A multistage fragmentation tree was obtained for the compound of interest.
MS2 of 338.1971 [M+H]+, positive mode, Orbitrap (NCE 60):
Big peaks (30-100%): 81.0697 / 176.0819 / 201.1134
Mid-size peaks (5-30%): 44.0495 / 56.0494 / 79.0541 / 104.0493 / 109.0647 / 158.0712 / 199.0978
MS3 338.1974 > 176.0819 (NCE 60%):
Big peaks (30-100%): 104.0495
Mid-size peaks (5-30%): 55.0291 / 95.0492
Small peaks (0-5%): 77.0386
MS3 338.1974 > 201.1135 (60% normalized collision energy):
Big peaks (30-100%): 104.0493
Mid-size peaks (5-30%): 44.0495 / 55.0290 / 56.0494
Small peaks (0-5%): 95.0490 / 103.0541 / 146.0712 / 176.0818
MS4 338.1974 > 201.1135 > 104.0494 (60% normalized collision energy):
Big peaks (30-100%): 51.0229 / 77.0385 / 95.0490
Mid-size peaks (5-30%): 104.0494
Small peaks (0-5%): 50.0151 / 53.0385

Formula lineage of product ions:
C19H24N5O+ -(C8H11NO)-> C11H13N4+ -(C4H7N3)-> C7H6N+
formula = C19H23N5O
smiles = O=C(C1CC12CCNCC2)N1CCn2c(nnc2-c2ccccc2)C1
